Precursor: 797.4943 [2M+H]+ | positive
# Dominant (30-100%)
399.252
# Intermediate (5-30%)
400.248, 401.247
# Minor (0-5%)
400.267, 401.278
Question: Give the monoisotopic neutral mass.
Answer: 398.2430
Question: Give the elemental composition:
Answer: C21H30N6O2
Question: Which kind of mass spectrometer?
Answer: Bruker timsTOF Pro 2
Question: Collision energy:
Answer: 40 eV
